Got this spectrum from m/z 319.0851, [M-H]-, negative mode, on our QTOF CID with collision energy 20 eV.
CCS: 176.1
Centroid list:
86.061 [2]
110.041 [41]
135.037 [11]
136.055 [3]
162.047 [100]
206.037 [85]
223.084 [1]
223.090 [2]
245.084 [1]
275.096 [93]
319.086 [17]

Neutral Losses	CO2 (carbon dioxide) to 275.096
Formula	C14H13FN4O4
Smiles	O=C(O)C1COCCN1C(=O)c1cnn(-c2ccc(F)cc2)n1
